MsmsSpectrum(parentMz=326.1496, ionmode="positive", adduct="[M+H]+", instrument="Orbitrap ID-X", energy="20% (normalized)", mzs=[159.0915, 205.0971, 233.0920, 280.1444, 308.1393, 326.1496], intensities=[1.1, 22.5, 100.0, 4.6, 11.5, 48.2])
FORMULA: C18H19N3O3
NEUTRAL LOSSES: H2O (water) to 308.1393; CH2O2 (formic acid (or H2O + CO)) to 280.1444
GROUPS: carboxylic acid; amide; benzene ring; pyridine; piperidine
SMILES: O=C(O)c1cccc(N2CCCC(C(=O)Nc3ccccc3)C2)n1
